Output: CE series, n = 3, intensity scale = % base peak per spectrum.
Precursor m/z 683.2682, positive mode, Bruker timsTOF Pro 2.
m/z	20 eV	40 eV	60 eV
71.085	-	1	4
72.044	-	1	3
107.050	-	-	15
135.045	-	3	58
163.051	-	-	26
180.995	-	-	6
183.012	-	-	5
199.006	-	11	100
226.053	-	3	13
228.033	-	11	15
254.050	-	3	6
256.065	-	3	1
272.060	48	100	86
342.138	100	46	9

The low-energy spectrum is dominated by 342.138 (C16H24NO5S+), the high-energy spectrum by 199.006 (C8H7O4S+).
Adduct	[2M+H]+
Fragments	342.138 C16H24NO5S+; 272.060 C11H14NO5S+; 228.033 C9H10NO4S+; 226.053 C10H12NO3S+; 199.006 C8H7O4S+; 135.045 C8H7O2+; 107.050 C7H7O+
Formula	C16H23NO5S
Smiles	N1(S(=O)(=O)c2cccc(CC(=O)O)c2)CC(OC(C)(C)CC)C1
